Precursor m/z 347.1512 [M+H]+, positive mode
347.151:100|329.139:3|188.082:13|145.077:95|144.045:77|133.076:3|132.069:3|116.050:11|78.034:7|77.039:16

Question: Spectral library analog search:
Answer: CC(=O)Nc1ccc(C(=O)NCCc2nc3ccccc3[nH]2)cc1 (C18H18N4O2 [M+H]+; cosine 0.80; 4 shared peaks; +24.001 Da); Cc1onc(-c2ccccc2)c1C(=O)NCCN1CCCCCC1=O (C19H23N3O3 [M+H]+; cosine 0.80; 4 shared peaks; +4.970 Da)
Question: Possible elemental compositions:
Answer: C20H18N4O2 (+2.7 ppm), C10H16F2N10O2 (+3.9 ppm), C15H24FN2O4P (-5.3 ppm), C14H29Cl2FN2S (+7.7 ppm); 71 CHNOPSFCl formulas within 10 ppm
Question: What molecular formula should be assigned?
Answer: C20H18N4O2
Question: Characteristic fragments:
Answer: 77.039 = phenyl
Question: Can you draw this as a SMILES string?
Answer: Cc1onc(-c2ccccc2)c1C(=O)NCCc1cn2ccccc2n1
Question: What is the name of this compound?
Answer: N-(2-{imidazo[1,2-a]pyridin-2-yl}ethyl)-5-methyl-3-phenyl-1,2-oxazole-4-carboxamide
Question: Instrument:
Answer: Bruker timsTOF Pro 2
Question: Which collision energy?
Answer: stepped 20/40/60 eV
Question: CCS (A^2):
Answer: 184.4
